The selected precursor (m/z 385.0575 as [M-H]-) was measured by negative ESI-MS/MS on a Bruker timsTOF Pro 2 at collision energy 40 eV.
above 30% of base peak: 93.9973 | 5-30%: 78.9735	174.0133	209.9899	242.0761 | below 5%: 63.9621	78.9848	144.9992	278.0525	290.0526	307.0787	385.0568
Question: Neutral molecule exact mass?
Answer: 386.0638
Question: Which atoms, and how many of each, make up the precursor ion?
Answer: C15H18ClN4O2S2-
Question: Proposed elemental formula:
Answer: C15H19ClN4O2S2
Question: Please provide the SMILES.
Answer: s1c(Cl)ccc1-c1ccc(N2CCC(CNS(C)(=O)=O)CC2)nn1
